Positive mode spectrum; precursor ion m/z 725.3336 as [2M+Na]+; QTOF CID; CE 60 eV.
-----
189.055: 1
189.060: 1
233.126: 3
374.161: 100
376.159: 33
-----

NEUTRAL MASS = 351.1714
FORMULA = C18H26ClN3O2
PRECURSOR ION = C36H52Cl2N6NaO4+
SMILES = O=C(CC1CCCCC1)NCCNC(=O)NCc1ccc(Cl)cc1
NAME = N-[2-({[(4-chlorophenyl)methyl]carbamoyl}amino)ethyl]-2-cyclohexylacetamide
